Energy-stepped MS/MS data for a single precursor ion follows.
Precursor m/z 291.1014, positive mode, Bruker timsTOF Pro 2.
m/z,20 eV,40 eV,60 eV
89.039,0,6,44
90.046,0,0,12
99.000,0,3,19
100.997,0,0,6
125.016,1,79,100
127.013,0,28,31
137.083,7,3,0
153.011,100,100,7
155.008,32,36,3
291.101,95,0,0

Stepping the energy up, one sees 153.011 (C8H6ClO+) lose its lead to 125.016 (C7H6Cl+).
- What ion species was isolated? [M+H]+
- Formula: C14H15ClN4O
- SMILES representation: c1(C(=O)N2CCC(c3nnc[nH]3)C2)cc(C)cc(Cl)c1
- Name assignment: 3-[1-(3-chloro-5-methylbenzoyl)pyrrolidin-3-yl]-4H-1,2,4-triazole
